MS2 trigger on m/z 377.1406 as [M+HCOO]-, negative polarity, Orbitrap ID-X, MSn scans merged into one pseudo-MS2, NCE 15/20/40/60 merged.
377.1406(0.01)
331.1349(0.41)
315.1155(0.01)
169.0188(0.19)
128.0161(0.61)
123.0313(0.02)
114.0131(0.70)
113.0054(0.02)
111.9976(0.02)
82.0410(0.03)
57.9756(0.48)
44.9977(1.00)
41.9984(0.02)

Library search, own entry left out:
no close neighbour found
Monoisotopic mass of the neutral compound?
332.1419
Formulas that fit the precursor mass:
C10H23F2N4O4P (-0.3 ppm), C15H20N6OS (+1.4 ppm), C12H27ClFN2O3P (-2.4 ppm), C14H22ClFN4O2 (+2.6 ppm), C12H18F6N4 (-3.5 ppm); 26 CHNOPSFCl formulas within 5 ppm
What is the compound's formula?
C15H20N6OS
Which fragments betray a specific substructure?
41.9984 = cyanate
Substructure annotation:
amide; aniline nitrogen; thioether; benzene ring; piperazine
Which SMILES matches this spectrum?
Cc1nnc(SCC(=O)N2CCN(c3ccccc3)CC2)n1N
